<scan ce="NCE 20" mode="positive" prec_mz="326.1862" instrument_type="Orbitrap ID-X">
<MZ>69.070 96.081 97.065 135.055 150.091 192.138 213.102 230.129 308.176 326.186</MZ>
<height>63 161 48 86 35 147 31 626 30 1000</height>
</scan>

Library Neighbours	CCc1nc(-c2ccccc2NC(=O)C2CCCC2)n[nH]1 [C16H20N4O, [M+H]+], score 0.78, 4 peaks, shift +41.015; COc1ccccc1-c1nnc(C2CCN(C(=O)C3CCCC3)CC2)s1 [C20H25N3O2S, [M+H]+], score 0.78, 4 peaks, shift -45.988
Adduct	[M+H]+
Neutral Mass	325.1790
Candidate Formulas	C19H23N3O2 (-0.3 ppm), C9H21F2N9O2 (+0.9 ppm), C14H24ClN7 (+2.3 ppm), C16H24FN3O3 (-3.8 ppm); 13 CHNOPSFCl formulas within 5 ppm
Formula	C19H23N3O2
Smiles	O=C(C1CCCC1)N1CC2CCC2(Nc2nc3ccccc3o2)C1
